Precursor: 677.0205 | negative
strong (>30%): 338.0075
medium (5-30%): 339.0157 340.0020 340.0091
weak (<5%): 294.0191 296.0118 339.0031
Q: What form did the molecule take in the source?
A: [2M-H]-
Q: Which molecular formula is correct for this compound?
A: C12H12ClF2NO4S
Q: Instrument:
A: Bruker timsTOF Pro 2
Q: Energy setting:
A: 20 eV
Q: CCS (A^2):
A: 231.2
